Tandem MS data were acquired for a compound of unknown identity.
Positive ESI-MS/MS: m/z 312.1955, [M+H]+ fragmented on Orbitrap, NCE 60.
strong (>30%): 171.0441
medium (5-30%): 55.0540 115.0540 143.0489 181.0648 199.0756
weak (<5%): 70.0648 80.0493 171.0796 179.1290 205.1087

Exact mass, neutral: 311.1885
Precursor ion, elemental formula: C20H26NO2+
Give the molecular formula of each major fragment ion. 199.0756 C13H11O2+; 181.0648 C13H9O+; 171.0441 C11H7O2+; 143.0489 C10H7O+; 115.0540 C9H7+; 70.0648 C4H8N+; 55.0540 C4H7+
The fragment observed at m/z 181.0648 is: C13H9O+
The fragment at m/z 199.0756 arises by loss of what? C7H15N
Molecular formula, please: C20H25NO2
How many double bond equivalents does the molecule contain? 9
Which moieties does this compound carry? amide, benzene ring
Tentative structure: CCOc1ccc2ccccc2c1C(=O)NC1CCCCCC1
